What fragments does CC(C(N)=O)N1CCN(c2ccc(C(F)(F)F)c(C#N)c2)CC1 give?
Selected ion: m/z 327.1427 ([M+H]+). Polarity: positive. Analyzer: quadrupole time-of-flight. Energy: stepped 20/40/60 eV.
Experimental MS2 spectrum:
strong (>30%): 282.1220 327.1435
medium (5-30%): 84.0811 170.0217 197.0327 205.0576 225.0641 253.0827
weak (<5%): 70.0656 152.0315 177.0259 193.0575 213.1268 238.0588
CCS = 175.8
